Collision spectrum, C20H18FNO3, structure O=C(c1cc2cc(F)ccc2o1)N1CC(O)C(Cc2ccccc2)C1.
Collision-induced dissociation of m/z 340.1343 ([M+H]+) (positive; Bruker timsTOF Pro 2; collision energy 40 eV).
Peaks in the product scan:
91.055	6
107.030	9
128.063	2
163.020	100
